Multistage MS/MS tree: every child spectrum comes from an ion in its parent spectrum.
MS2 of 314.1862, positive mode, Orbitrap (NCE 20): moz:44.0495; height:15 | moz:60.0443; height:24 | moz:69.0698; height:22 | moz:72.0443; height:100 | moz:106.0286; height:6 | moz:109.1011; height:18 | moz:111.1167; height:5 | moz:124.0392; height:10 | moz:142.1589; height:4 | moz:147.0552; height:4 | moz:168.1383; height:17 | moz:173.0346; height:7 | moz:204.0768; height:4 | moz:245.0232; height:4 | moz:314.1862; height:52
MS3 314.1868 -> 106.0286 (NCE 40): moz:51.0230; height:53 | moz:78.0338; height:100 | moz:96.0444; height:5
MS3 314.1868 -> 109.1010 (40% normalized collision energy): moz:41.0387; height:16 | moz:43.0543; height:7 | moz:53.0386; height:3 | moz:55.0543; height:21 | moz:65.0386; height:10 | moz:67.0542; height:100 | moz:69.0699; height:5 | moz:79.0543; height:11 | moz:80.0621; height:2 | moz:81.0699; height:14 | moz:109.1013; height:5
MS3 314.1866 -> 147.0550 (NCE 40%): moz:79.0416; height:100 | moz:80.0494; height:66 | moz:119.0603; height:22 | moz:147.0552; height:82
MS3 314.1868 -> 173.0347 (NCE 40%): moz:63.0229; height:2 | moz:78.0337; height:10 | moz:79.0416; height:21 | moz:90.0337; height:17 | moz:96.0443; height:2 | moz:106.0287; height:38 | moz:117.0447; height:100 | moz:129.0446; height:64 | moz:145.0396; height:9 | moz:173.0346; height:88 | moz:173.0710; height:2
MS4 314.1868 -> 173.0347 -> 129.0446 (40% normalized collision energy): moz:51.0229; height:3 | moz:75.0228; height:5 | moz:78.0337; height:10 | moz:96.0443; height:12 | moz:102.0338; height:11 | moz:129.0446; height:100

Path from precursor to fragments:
C18H24N3O2+ -(C10H11N3O2)-> C8H13+
C18H24N3O2+ -(C10H17NO)-> C8H7N2O+
C18H24N3O2+ -(C9H19N)-> C9H5N2O2+ -(CO2)-> C8H5N2+
In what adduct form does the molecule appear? [M+H]+
Anyone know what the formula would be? C18H23N3O2
Give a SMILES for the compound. CN(CCC1CCCCC1)C(=O)c1cc(-c2cccnc2)on1
